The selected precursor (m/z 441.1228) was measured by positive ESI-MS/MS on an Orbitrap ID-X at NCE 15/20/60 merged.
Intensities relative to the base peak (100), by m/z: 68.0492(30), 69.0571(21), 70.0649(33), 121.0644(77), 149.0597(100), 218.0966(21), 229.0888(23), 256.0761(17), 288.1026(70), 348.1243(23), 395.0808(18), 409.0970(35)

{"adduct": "[M+H]+", "formula": "C23H21ClN2O5", "smiles": "COC(=O)c1ccc(C2c3[nH]c4ccccc4c3CC(C(=O)OC)N2C(=O)CCl)cc1", "name": "RSL3"}
